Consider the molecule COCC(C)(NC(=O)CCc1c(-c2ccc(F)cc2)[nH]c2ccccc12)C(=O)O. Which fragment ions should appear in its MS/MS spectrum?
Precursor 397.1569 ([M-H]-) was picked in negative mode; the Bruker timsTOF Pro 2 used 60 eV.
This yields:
{"mz": [95.029,98.063,132.065,132.070,210.071,222.070,226.065,234.068,234.072,236.089,236.099],
 "intensity": [6,10,40,12,100,6,3,23,33,54,9]}
